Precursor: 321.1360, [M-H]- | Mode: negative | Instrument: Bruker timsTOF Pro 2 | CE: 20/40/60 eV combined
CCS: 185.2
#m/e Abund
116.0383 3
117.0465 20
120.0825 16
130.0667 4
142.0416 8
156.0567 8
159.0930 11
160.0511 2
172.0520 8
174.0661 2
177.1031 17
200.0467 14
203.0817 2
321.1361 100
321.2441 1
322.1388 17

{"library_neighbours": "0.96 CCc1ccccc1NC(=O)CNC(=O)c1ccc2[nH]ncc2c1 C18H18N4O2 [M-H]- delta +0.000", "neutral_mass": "322.1430", "formula": "C18H18N4O2", "precursor_ion": "C18H17N4O2-", "fragments": "200.0467 C10H6N3O2-, 177.1031 C10H13N2O-, 159.0930 C10H11N2-, 120.0825 C8H10N-, 117.0465 C7H5N2-", "smiles": "Cc1cccc(C)c1NC(=O)CNC(=O)c1ccc2[nH]ncc2c1"}
